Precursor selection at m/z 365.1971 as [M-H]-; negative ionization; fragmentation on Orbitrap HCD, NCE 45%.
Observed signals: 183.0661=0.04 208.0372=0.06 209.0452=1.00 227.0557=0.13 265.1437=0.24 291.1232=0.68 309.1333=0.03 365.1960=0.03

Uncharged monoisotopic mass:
366.2056
What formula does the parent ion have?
C21H25N4O2-
What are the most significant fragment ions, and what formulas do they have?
291.1232 C17H15N4O-; 265.1437 C16H17N4-; 209.0452 C11H5N4O-
Fragment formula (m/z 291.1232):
C17H15N4O-
m/z 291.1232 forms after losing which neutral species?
C4H10O
What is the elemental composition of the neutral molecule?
C21H26N4O2
Calculate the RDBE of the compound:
11
Can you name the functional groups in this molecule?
ester; benzene ring
Propose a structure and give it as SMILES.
CCC(C)OC(=O)c1c(N)n(C2CCCCC2)c2nc3ccccc3nc12
What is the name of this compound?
butan-2-yl 2-amino-1-cyclohexylpyrrolo[3,2-b]quinoxaline-3-carboxylate
